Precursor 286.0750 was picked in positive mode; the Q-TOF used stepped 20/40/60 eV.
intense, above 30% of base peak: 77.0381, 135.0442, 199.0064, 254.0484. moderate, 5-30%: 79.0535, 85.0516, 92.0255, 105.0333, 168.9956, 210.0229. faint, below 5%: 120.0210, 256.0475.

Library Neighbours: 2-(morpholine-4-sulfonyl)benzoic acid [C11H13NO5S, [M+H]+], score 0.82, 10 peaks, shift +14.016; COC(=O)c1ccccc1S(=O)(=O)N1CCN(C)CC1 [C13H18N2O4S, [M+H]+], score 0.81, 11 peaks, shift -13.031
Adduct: [M+H]+
Formula: C12H15NO5S
Fragments: 254.0484 C11H12NO4S+, 210.0229 C9H8NO3S+, 199.0064 C8H7O4S+, 168.9956 C7H5O3S+, 135.0442 C8H7O2+, 105.0333 C7H5O+, 92.0255 C6H4O+, 77.0381 C6H5+
Neutral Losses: CH4O (methanol) to 254.0484, C4H9NO (morpholine) to 199.0064
Smiles: COC(=O)c1ccccc1S(=O)(=O)N1CCOCC1
